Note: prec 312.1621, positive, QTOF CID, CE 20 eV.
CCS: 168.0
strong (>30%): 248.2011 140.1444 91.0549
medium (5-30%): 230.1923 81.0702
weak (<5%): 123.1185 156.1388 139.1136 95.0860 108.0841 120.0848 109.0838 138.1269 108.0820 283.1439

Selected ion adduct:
[M+H]+
Neutral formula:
C16H25NO3S
So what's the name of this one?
N-{[1-(2-hydroxyethyl)cyclohexyl]methyl}-1-phenylmethanesulfonamide
Candidate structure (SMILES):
O=S(=O)(Cc1ccccc1)NCC1(CCO)CCCCC1
